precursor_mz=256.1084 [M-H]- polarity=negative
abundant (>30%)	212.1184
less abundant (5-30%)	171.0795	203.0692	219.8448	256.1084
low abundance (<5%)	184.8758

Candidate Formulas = C9H15F4N3O (+2.1 ppm), C14H15N3O2 (-2.9 ppm), C6H17ClFN7O (-4.0 ppm); 7 CHNOPSFCl formulas within 5 ppm
Formula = C14H15N3O2
Groups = carboxylic acid; benzene ring
Smiles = Cc1cccc(-c2nnc3n2CC(C(=O)O)CC3)c1
Instrument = Orbitrap ID-X
Collision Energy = NCE 20/30/60 merged
